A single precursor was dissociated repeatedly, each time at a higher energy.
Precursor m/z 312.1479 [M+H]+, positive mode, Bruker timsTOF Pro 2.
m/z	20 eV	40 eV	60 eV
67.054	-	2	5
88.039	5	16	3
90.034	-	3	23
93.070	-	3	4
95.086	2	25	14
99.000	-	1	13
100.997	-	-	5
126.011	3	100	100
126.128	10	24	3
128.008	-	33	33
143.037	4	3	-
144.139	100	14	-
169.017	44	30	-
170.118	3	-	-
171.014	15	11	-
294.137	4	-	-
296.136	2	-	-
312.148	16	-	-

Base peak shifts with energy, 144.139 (C8H18NO+) first, then 126.011 (C6H5ClN+) at the top of the ramp.
1. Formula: C15H22ClN3O2
2. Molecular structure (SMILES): CN(CC1CCCCC1O)C(=O)NCc1ccc(Cl)cn1
3. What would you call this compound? 1-[(5-chloropyridin-2-yl)methyl]-3-[(2-hydroxycyclohexyl)methyl]-3-methylurea
